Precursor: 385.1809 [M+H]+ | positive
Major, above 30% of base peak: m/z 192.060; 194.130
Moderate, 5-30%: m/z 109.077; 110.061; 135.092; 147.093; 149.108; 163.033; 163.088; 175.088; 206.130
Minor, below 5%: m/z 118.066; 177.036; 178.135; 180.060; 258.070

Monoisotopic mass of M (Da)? 384.1732. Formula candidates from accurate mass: C13H23F3N6O4 (+0.9 ppm), C19H24N6OS (+1.0 ppm), C16H34ClN2O2PS (-8.0 ppm), C9H25F4N8O2P (-9.9 ppm); 89 CHNOPSFCl formulas within 10 ppm. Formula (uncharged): C19H24N6OS. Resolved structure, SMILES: CCc1cc2c(NCC3CC(=O)N(C)C3c3cnn(C)c3C)ncnc2s1. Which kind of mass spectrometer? Bruker timsTOF Pro 2. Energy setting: 40 eV. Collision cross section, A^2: 193.5.
